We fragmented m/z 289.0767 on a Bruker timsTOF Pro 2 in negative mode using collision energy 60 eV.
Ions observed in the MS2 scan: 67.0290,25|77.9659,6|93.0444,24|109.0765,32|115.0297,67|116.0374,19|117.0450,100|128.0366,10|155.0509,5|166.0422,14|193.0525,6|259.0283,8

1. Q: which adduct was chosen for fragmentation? [M-H]-
2. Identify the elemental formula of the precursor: C13H13N4O2S-
3. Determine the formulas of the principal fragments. 117.0450 C7H5N2-; 115.0297 C7H3N2-; 109.0765 C6H9N2-
4. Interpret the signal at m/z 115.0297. C7H3N2-
5. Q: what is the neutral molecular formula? C13H14N4O2S
6. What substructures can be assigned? aniline nitrogen, nitrile, sulfonamide, benzene ring, pyrazole
7. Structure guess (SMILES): CC(C)n1cc(S(=O)(=O)Nc2ccccc2C#N)cn1
